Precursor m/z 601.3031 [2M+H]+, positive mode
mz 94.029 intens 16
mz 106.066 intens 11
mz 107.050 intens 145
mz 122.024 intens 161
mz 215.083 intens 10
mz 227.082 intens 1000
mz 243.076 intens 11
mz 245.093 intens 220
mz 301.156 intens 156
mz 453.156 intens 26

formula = C17H20N2O3
groups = amide, benzene ring, pyridine
smiles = CC(C)(C)OCc1ccc(NC(=O)c2cc[nH]c(=O)c2)cc1
name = N-{4-[(tert-butoxy)methyl]phenyl}-2-oxo-1,2-dihydropyridine-4-carboxamide
instrument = Bruker timsTOF Pro 2
collision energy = 20/40/60 eV combined
ccs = 192.5
